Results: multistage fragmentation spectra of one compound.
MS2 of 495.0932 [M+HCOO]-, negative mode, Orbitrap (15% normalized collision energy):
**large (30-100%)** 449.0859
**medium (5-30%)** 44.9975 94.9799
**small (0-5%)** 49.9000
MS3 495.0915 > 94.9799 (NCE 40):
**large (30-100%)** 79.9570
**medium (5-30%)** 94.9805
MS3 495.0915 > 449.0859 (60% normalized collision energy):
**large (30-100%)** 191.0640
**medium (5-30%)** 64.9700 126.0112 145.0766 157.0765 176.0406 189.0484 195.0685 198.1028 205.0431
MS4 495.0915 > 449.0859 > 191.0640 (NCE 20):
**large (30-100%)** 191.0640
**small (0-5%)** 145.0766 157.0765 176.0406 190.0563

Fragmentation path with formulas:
C21H24ClN4O4S2- -(CH2O2)-> C20H22ClN4O2S2-
FORMULA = C20H23ClN4O2S2
CLASS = Organoheterocyclic compounds > Diazinanes > Piperazines
SMILES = Cc1cc(-c2c(C)sc(C)c2S(=O)(=O)N2CCN(c3cccc(Cl)c3)CC2)n[nH]1
NAME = 1-(3-CHLOROPHENYL)-4-{[2,5-DIMETHYL-4-(3-METHYL-1H-PYRAZOL-5-YL)THIOPHEN-3-YL]SULFONYL}PIPERAZINE
